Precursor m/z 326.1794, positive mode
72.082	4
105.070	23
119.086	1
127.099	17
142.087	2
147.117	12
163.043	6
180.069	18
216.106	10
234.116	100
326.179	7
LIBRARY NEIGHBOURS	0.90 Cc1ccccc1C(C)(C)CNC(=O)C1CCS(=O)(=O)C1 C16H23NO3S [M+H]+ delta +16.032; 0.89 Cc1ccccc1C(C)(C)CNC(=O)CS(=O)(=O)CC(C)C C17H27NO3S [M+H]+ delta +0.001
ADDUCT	[M+H]+
CANDIDATE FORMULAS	C17H27NO3S (+2.9 ppm), C15H29F2NS2 (+3.6 ppm), C15H24FN5S (-4.7 ppm), C18H20FN5 (+5.7 ppm); 23 CHNOPSFCl formulas within 10 ppm
FORMULA	C17H27NO3S
SMILES	CCCS(=O)(=O)C(C)C(=O)NCC(C)(C)c1ccccc1C
INSTRUMENT	Bruker timsTOF Pro 2
COLLISION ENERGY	20 eV
CCS	173.8
